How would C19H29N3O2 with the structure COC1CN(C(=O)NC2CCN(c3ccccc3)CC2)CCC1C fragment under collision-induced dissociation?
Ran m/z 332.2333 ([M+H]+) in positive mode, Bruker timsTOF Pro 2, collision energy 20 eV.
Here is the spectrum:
+ (up to 5%): 156.1027 [C8H14NO2+]
++ (5 to 30%): 160.1125 [C11H14N+]
+++ (over 30%): 203.1188 [C12H15N2O+], 332.2335 [C19H30N3O2+], 130.1232 [C7H16NO+]
Collision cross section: 181.0
